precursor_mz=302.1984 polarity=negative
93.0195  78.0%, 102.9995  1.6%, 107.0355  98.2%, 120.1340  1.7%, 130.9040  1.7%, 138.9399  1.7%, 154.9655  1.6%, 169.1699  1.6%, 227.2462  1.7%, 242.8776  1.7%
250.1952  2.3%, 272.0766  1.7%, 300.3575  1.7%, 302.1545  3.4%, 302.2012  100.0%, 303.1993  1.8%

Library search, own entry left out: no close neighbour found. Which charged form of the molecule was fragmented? [M-H]-. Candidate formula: C16H25N5O. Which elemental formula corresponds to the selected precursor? C16H24N5O-. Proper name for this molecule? 2-(3-cyano-1H-1,2,4-triazol-1-yl)-N-[4-(2-methylbutan-2-yl)cyclohexyl]acetamide. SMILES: C(C(=O)NC1CCC(C(C)(C)CC)CC1)n1cnc(C#N)n1. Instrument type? Bruker timsTOF Pro 2. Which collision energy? 20/40/60 eV combined. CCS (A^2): 186.6.
